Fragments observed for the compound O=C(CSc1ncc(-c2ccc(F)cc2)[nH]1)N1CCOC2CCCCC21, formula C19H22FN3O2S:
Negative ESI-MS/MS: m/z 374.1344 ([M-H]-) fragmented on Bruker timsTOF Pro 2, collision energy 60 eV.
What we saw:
205.024 [100][C10H6FN2S-]  192.016 [86][C9H5FN2S-]  159.036 [24][C9H4FN2-]  161.052 [19][C9H6FN2-]  191.008 [18][C9H4FN2S-]  165.005 [15]  134.041 [9]  178.014 [9][C9H5FNS-]  151.001 [2]
Ion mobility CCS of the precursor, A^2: 189.1
